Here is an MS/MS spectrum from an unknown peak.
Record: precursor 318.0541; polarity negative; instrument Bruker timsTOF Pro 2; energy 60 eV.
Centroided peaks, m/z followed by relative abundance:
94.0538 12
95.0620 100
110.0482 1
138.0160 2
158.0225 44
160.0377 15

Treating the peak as [M-H]- leaves a neutral of 318.0541 + 1.0073 = 319.0614 Da.
Taking C12H12F3N3O2S from the 75 candidates at 10 ppm (+3.6 ppm error, RDBE 7).
Diagnostic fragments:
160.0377 C7H5F3N-, loss of C5H6N2O2S
158.0225 C7H3F3N-, loss of C5H8N2O2S
95.0620 C5H7N2-, loss of C7H4F3NO2S
94.0538 C5H6N2-, loss of C7H5F3NO2S
The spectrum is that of 3,5-dimethyl-N-[3-(trifluoromethyl)phenyl]-1H-pyrazole-4-sulfonamide, C12H12F3N3O2S, SMILES c1ccc(NS(=O)(=O)c2c(C)n[nH]c2C)cc1C(F)(F)F.
